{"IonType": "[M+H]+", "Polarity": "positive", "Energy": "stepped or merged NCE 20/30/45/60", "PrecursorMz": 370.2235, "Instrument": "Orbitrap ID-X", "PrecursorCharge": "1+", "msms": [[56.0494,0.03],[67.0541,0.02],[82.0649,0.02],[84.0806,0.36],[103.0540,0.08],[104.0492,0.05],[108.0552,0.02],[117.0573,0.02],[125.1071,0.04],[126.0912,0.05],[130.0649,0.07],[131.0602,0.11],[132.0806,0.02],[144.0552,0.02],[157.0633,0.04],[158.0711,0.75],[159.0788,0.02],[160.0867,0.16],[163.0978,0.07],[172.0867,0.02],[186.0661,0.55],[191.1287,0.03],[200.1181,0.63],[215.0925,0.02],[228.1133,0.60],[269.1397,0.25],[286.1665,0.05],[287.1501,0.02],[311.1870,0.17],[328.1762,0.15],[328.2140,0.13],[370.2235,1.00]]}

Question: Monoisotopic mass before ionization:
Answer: 369.2165
Question: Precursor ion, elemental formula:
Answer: C20H28N5O2+
Question: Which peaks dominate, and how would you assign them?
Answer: 311.1870 C18H23N4O+; 269.1397 C15H17N4O+; 228.1133 C13H14N3O+; 200.1181 C12H14N3+; 186.0661 C10H8N3O+; 160.0867 C9H10N3+; 158.0711 C9H8N3+; 84.0806 C5H10N+
Question: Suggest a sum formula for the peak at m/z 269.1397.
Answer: C15H17N4O+
Question: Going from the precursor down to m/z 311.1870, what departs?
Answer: C2H5NO
Question: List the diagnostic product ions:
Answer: 84.0806 = tetrahydropyridinium (piperidine type)
Question: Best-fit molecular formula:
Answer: C20H27N5O2
Question: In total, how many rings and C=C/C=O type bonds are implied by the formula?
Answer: 10
Question: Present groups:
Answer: amide; pyridine; piperidine; pyrazole
Question: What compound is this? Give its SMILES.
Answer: CC(=O)NC1CCCN(C(=O)c2cc(C3CC3)nc3c2cnn3C(C)C)C1
